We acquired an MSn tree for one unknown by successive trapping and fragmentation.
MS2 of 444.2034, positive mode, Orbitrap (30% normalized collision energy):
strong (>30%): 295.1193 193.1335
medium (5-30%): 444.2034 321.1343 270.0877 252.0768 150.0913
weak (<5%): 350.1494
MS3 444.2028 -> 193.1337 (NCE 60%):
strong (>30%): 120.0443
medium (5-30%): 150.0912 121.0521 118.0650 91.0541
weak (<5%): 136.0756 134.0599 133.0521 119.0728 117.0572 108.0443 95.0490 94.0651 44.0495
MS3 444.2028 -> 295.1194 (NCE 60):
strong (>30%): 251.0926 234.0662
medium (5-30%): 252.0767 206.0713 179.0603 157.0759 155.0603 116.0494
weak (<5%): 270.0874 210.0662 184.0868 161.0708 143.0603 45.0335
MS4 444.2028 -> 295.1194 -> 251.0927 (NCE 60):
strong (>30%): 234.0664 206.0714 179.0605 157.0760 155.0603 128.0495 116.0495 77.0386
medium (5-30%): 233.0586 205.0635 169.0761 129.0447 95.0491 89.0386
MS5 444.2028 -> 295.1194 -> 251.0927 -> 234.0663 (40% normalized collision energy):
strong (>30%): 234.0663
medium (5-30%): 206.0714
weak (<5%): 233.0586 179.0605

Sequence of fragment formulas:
C25H26N5O3+ -(C14H9N3O2)-> C11H17N2O+
C25H26N5O3+ -(C9H11NO)-> C16H15N4O2+ -(C2H4O)-> C14H11N4O+ -(H3N)-> C14H8N3O+
- Which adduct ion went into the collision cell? [M+H]+
- Composition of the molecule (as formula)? C25H25N5O3
- Putative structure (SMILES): c1cccc(-n2nc(C)c3c(=O)c(C(=O)N4CCN(c5ccccc5OC)CC4)c[nH]c32)c1
